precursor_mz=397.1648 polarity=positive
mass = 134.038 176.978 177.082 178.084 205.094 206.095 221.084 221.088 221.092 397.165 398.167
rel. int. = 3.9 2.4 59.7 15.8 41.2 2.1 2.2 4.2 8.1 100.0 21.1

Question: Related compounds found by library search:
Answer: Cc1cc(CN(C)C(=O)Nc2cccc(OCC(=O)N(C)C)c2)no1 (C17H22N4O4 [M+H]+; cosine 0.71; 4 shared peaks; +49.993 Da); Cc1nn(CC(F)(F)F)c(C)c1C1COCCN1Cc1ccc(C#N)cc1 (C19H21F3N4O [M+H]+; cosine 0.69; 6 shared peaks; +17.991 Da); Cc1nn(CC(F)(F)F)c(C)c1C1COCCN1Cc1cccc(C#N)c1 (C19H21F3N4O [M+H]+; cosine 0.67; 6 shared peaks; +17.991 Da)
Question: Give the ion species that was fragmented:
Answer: [M+H]+
Question: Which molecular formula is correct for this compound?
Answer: C19H20F4N4O
Question: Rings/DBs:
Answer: 10
Question: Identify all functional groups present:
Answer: tertiary amine, nitrile, benzene ring, morpholine, pyrazole, trifluoromethyl, aryl fluoride
Question: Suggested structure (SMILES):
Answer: Cc1nn(CC(F)(F)F)c(C)c1C1COCCN1Cc1ccc(C#N)cc1F
Question: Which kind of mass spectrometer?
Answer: Bruker timsTOF Pro 2
Question: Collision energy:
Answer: 20 eV
Question: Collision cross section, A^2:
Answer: 177.8
